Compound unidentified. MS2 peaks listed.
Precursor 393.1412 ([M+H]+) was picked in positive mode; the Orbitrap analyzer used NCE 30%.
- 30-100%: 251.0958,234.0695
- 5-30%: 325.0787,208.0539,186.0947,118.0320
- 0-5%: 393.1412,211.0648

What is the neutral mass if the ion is [M+H]+? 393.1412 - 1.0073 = 392.1339 Da.
75 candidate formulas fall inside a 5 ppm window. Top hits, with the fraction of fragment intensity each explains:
C18H24N4O2S2 -0.4 ppm, 100%
C17H26ClFN2O3S +0.6 ppm, 100%
C16H26FN2O4PS +1.1 ppm, 100%
C13H27F2N2O5PS -1.8 ppm, 100%
C15H22F2N4O4S +2.4 ppm, 100%
Rather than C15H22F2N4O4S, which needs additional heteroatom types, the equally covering C18H24N4O2S2 is selected (-0.4 ppm, RDBE 9).
Explained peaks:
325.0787 C13H17N4O2S2+, loss of C5H8
251.0958 C11H15N4OS+, loss of C7H10OS
234.0695 C11H12N3OS+, loss of C7H13NOS
211.0648 C8H11N4OS+, loss of C10H14OS
208.0539 C9H10N3OS+, loss of C9H15NOS
186.0947 C9H16NOS+, loss of C9H9N3OS
118.0320 C4H8NOS+, loss of C14H17N3OS
Proposed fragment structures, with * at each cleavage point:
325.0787 *SCC(=O)NCCn1nc(-c2cccs2)n(C2CC2)c1=O
251.0958 *NCCn1nc(-c2cccs2)n(C2CC2)c1=O
234.0695 *CCn1nc(-c2cccs2)n(C2CC2)c1=O
211.0648 *NCCn1nc(-c2cccs2)n(*)c1=O
With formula C18H24N4O2S2, the structure that explains the spectrum is O=C(CSC1CCCC1)NCCn1nc(-c2cccs2)n(C2CC2)c1=O.
